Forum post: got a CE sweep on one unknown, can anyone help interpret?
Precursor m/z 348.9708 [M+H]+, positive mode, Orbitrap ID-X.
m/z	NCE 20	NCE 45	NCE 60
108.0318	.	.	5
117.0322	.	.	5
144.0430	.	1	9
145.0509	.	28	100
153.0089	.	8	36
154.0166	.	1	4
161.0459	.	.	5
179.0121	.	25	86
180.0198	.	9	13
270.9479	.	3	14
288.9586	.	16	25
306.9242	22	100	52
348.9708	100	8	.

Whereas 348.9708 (C10H11ClIN4+) is the most intense fragment under gentle conditions, 145.0509 (C7H5N4+) prevails under harsh ones.
fragments: 306.9242 C7H5ClIN4+, 270.9479 C7H4IN4+, 180.0198 C7H5ClN4+, 179.0121 C7H4ClN4+, 145.0509 C7H5N4+
formula: C10H10ClIN4
smiles: CC(C)n1cc(-c2ccnc(Cl)n2)c(I)n1
